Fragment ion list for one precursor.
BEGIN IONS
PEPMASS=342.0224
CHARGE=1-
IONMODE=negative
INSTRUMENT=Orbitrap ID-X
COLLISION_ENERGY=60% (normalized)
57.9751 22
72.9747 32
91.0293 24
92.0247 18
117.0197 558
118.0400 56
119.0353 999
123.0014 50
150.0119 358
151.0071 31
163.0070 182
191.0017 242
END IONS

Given [M-H]-, one obtains M = 342.0224 + 1.0073 = 343.0297 Da.
Candidates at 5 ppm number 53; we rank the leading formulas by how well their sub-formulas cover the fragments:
C15H10ClN5OS +0.6 ppm, 100%
C10H7F2N7O3S -0.7 ppm, 100%
C13H9N7OS2 -3.9 ppm, 100%
Candidate C13H9N7OS2 preferred (-3.9 ppm, RDBE 13); candidates such as C15H10ClN5OS achieve the same coverage only with more heteroatom kinds.
Given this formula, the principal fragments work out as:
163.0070 C6H3N4S-, loss of C7H5N3OS
151.0071 C5H3N4S-, loss of C8H5N3OS
150.0119 C6H4N3S-, loss of C7H4N4OS
119.0353 C5H3N4-, loss of C8H5N3OS2
117.0197 C5HN4-, loss of C8H7N3OS2
72.9747 C2HOS-, loss of C11H7N7S
For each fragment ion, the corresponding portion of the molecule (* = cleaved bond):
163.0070 *CSc1ncnc2nc[nH]c12
151.0071 *Sc1ncnc2nc[nH]c12
150.0119 *Nc1cccc2nsnc12
119.0353 *c1ncnc2nc[nH]c12
Final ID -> O=C(CSc1ncnc2nc[nH]c12)Nc1cccc2nsnc12 | C13H9N7OS2
